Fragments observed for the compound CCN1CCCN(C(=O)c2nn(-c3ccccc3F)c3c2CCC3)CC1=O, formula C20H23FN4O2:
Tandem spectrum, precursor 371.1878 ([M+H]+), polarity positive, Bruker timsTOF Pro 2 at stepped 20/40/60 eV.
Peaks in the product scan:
135.0486=14
173.0522=2 = C10H6FN2+
201.0832=4 = C12H10FN2+
215.0988=2
228.0944=3 = C13H11FN3+
229.0783=100 = C13H10FN2O+
286.1362=7 = C16H17FN3O+
327.1993=3 = C19H24FN4+
343.1937=2 = C19H24FN4O+
371.1894=97 = C20H24FN4O2+
